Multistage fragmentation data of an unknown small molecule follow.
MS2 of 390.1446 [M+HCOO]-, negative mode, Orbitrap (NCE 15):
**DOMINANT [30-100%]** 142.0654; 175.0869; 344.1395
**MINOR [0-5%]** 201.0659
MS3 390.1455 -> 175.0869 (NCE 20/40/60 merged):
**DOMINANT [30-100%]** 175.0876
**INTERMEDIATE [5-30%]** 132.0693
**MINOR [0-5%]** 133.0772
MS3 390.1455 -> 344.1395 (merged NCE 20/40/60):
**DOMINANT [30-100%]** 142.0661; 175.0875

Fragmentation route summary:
C22H20N3O4- -(C12H9NO3)-> C10H11N2O-
C22H20N3O4- -(CH2O2)-> C21H18N3O2-
Assigned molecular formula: C21H19N3O2. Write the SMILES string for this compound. CC(=O)N1CCc2cc(NC(=O)Nc3cccc4ccccc34)ccc21.
